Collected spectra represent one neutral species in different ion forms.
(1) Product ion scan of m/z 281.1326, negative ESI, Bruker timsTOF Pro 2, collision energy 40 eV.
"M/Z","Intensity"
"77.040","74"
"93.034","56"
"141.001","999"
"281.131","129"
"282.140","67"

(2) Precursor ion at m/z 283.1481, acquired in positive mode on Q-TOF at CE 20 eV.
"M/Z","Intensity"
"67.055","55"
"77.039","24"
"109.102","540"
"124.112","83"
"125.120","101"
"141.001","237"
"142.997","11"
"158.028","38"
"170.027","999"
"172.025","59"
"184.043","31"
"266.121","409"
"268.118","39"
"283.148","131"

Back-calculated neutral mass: 282.1399 from 281.1326 as [M-H]-, 282.1408 from 283.1481 as [M+H]+.
Candidate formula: C14H22N2O2S. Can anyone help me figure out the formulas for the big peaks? from the [M+H]+ precursor, 266.121 C14H20NO2S+; 170.027 C7H8NO2S+; 141.001 C6H5O2S+; 125.120 C8H15N+; 109.102 C8H13+. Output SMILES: C1CCCC(N)(CNS(=O)(=O)c2ccccc2)CC1.
